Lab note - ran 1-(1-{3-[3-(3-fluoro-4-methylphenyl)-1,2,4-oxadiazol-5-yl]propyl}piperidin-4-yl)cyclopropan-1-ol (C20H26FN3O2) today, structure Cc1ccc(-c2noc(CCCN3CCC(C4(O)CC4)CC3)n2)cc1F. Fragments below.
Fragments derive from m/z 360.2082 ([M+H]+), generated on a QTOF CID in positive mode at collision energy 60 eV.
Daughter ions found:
{69.0337, 6}
{70.0650, 10}
{79.0541, 5}
{82.0648, 5}
{83.0291, 15}
{86.0599, 6}
{91.0544, 5}
{97.0450, 7}
{98.0602, 11}
{109.0450, 100}
{111.0807, 5}
{136.0561, 6}
{149.0513, 58}
{154.1234, 5}
{162.0713, 5}
{177.0465, 97}
